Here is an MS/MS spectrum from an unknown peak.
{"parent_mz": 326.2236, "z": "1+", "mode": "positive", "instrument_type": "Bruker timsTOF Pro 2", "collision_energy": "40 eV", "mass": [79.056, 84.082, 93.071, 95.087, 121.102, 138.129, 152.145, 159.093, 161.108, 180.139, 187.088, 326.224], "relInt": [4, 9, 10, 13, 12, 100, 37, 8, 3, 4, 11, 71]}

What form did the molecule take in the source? [M+H]+
Elemental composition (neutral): C20H27N3O
2D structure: Cc1cc2c(cc1C)ncn2CC(=O)N1CCCC2CCCCC21
